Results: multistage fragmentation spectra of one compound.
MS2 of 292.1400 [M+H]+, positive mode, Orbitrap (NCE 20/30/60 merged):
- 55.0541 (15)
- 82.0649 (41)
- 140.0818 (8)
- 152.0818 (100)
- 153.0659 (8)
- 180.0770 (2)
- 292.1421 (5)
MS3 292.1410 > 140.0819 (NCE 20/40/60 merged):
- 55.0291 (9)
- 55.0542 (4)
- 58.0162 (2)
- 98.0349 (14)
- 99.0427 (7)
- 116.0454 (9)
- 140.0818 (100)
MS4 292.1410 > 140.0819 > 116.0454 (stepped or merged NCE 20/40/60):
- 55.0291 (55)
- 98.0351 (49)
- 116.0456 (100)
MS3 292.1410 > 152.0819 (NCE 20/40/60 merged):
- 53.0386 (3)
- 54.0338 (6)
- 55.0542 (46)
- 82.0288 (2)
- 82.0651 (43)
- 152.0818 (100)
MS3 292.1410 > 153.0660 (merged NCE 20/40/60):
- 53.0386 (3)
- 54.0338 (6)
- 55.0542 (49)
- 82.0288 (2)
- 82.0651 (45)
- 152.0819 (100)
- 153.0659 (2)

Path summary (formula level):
C13H18N5O3+ -(C7H8N2O2)-> C6H10N3O+
C13H18N5O3+ -(C6H8N2O2)-> C7H10N3O+
C13H18N5O3+ -(C6H9N3O)-> C7H9N2O2+
- Which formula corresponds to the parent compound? C13H17N5O3
- 2D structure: Cc1noc(C)c1NC(=O)Cn1nc2n(c1=O)CCCC2
